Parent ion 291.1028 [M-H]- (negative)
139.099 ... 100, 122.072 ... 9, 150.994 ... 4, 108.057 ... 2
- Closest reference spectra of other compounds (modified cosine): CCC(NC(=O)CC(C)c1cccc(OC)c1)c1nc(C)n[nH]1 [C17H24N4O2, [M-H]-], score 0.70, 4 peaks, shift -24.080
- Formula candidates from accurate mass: C9H14F2N6O3 (+1.8 ppm), C7H16F4N6S (+2.6 ppm), C13H22Cl2N2O (-2.9 ppm), C14H17ClN4O (+3.4 ppm); 37 CHNOPSFCl formulas within 10 ppm
- So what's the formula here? C14H17ClN4O
- Peak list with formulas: 150.994 C8H4ClO-; 139.099 C6H11N4-; 122.072 C6H8N3-
- Annotated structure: c1(C(CC)NC(=O)Cc2cccc(Cl)c2)nc(C)n[nH]1
- Instrument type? Bruker timsTOF Pro 2
- Collision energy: 40 eV
- Collision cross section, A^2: 175.3
